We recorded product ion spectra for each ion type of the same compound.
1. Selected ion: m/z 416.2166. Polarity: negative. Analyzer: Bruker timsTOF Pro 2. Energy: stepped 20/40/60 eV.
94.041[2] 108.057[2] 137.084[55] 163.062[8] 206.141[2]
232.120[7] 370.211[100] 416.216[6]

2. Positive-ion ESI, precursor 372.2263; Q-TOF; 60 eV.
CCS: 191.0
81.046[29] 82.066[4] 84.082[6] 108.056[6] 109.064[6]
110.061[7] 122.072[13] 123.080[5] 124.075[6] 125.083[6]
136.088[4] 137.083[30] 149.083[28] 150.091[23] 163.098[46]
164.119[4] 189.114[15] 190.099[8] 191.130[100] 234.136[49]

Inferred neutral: 371.2184 from 416.2166 as [M+HCOO]-; 371.2190 from 372.2263 as [M+H]+
FORMULA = C17H25N9O
FRAGMENTS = from the [M+H]+ precursor, 234.136 C11H16N5O+, 191.130 C10H15N4+, 163.098 C8H11N4+, 137.083 C6H9N4+, 81.046 C4H5N2+
SMILES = CNc1cc(N2CCCC2CNC(=O)NCCNc2cnccn2)ncn1
